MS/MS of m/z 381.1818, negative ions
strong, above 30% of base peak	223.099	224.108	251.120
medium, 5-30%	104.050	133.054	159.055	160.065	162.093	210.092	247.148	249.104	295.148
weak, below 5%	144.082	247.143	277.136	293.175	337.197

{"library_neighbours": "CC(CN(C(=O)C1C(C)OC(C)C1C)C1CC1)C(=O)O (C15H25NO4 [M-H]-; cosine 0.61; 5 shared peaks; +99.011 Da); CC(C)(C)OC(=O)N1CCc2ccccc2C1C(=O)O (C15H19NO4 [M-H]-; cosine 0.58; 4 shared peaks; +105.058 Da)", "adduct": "[M-H]-", "neutral_mass": "382.1893", "formula": "C22H26N2O4", "fragments": "251.120 C16H15N2O-; 224.108 C15H14NO-; 160.065 C9H8N2O-", "smiles": "CC1CN(Cc2ccc(C(=O)NCc3ccc(C(=O)O)cc3)cc2)CC(C)O1", "name": "4-[({4-[(2,6-dimethylmorpholin-4-yl)methyl]phenyl}formamido)methyl]benzoic acid", "instrument": "Bruker timsTOF Pro 2", "collision_energy": "40 eV", "ccs": "225.5"}
